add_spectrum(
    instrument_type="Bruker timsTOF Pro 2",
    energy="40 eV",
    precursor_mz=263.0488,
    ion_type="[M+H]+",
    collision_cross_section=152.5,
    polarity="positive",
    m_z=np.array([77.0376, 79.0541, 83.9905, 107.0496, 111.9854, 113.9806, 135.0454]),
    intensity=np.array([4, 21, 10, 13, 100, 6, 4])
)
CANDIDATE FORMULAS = C12H10N2O3S (+1.2 ppm), C15H6F4 (+3.7 ppm), C7H5F3N6O2 (-4.1 ppm), C9H8F6O2 (-5.1 ppm); 44 CHNOPSFCl formulas within 10 ppm
FORMULA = C12H10N2O3S
FRAGMENTS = 111.9854 C4H2NOS+; 107.0496 C7H7O+; 79.0541 C6H7+
GROUPS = carboxylic acid, amide, benzene ring, thiazole
SMILES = O=C(NC(C(=O)O)c1ccccc1)c1cscn1
